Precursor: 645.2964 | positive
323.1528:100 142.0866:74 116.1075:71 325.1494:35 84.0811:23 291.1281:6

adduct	[2M+H]+
formula	C17H23ClN2O2
fragments	323.1528 C17H24ClN2O2+, 142.0866 C7H12NO2+, 116.1075 C6H14NO+, 84.0811 C5H10N+
diagnostic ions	84.0811 = tetrahydropyridinium (piperidine type)
smiles	COC1CCN(C(=O)NC2CC(c3cccc(Cl)c3)C2)CC1
name	N-[3-(3-chlorophenyl)cyclobutyl]-4-methoxypiperidine-1-carboxamide
instrument	Bruker timsTOF Pro 2
collision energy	40 eV
ccs	252.9
